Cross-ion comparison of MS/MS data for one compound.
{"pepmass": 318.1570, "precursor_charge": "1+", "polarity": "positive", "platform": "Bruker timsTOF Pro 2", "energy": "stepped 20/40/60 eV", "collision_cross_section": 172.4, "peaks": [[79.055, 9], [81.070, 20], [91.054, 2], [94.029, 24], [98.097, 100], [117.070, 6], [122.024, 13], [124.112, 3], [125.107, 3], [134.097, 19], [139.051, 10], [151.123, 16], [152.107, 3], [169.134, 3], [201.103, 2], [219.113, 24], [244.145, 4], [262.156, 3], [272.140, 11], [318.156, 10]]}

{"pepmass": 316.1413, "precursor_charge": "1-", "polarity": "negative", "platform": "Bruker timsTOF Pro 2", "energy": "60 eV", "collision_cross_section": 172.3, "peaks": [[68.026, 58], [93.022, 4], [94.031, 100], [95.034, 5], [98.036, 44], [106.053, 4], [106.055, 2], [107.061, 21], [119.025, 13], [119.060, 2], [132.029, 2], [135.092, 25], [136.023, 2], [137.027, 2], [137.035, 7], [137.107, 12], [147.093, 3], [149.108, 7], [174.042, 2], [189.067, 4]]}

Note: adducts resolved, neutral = 317.1497 from 318.1570 as [M+H]+, 317.1486 from 316.1413 as [M-H]-.
{"formula": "C15H19N5O3", "fragments": "from the [M+H]+ precursor, 219.113 C12H15N2O2+; 151.123 C9H15N2+; 98.097 C6H12N+; 94.029 C5H4NO+; 81.070 C6H9+", "smiles": "O=C(NC1CCCCC1n1cc(CO)nn1)c1ncccc1O", "name": "3-hydroxy-N-[(1S,2R)-2-[4-(hydroxymethyl)-1H-1,2,3-triazol-1-yl]cyclohexyl]pyridine-2-carboxamide"}
